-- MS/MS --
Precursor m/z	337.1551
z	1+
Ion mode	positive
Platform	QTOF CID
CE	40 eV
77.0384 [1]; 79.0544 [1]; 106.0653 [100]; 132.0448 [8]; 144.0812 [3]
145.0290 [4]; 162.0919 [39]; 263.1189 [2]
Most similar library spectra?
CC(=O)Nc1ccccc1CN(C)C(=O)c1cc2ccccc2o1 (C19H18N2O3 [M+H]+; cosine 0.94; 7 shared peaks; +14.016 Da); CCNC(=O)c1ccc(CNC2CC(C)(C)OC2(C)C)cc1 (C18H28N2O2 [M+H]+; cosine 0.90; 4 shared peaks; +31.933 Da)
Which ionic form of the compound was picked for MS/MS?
[M+H]+
Which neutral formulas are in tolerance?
C20H20N2O3 (+1.3 ppm), C10H18F6N6 (-5.6 ppm), C16H16N8O (+9.3 ppm); 53 CHNOPSFCl formulas within 10 ppm
Q: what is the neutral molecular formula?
C20H20N2O3
Give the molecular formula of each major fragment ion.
162.0919 C10H12NO+; 145.0290 C9H5O2+; 144.0812 C10H10N+; 132.0448 C8H6NO+; 106.0653 C7H8N+
Elucidated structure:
CCC(=O)Nc1ccccc1CN(C)C(=O)c1cc2ccccc2o1
